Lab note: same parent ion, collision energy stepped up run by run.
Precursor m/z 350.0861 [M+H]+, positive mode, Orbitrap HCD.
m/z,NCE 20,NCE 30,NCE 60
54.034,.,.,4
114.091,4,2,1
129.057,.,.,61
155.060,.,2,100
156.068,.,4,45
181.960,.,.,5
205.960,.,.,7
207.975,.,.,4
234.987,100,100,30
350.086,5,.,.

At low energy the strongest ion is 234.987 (C10H8BrN2+), but at high energy 155.060 (C10H7N2+) outgrows it.
Question: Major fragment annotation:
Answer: 234.987 C10H8BrN2+, 156.068 C10H8N2+, 155.060 C10H7N2+
Question: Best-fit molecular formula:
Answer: C16H20BrN3O
Question: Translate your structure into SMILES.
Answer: CCC1CN(Cc2cnn(-c3ccc(Br)cc3)c2)CC1O
